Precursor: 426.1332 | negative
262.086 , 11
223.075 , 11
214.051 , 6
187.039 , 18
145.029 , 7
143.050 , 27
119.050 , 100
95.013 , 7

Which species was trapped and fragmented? [M-H]-. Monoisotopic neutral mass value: 427.1420. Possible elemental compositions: C26H21NO5 (-3.5 ppm), C15H27Cl2N5O5 (+3.6 ppm), C10H25Cl2F2N9O3 (-4.8 ppm); 94 CHNOPSFCl formulas within 5 ppm. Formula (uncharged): C26H21NO5. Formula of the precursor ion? C26H20NO5-. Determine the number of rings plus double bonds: 17. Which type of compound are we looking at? Linear diarylheptanoids. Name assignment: CMC2.24. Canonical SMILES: O=C(C=Cc1ccc(O)cc1)C(C(=O)C=Cc1ccc(O)cc1)C(=O)Nc1ccccc1. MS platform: Orbitrap ID-X. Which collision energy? NCE 45%.
